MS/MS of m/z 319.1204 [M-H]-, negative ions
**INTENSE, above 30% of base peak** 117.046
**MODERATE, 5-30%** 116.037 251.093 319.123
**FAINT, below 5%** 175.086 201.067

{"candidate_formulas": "C9H18FN8O2P (+0.7 ppm), C18H16N4O2 (+1.1 ppm), C13H19F3N4S (-1.8 ppm), C18H21FO2S (+9.5 ppm); 51 CHNOPSFCl formulas within 10 ppm", "formula": "C18H16N4O2", "groups": "amide, benzene ring, imidazole", "smiles": "O=C(Nc1ccc(NC(=O)C2CC2)cc1)c1ccc2[nH]cnc2c1", "instrument": "Bruker timsTOF Pro 2", "collision_energy": "40 eV", "ccs": "187.7"}
